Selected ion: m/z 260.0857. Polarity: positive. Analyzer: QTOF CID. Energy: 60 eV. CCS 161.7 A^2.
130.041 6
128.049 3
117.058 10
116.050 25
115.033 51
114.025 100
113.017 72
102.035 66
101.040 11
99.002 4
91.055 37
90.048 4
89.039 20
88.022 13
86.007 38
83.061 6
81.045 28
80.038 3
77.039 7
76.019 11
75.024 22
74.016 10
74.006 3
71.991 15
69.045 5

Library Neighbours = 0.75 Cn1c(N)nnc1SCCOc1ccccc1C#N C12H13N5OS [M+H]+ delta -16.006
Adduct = [M+H]+
Formula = C13H13N3OS
Precursor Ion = C13H14N3OS+
Groups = nitrile; thioether; benzene ring; imidazole
Smiles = Cn1ccnc1SCCOc1ccc(C#N)cc1
